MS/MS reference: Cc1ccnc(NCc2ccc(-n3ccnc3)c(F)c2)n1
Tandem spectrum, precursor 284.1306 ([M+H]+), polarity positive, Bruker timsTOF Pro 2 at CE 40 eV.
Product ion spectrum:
148.056 (23), 155.060 (3, C10H7N2+), 156.068 (7), 163.067 (2, C9H8FN2+), 175.067 (33, C10H8FN2+), 176.075 (100, C10H9FN2+), 284.131 (14, C15H15FN5+)
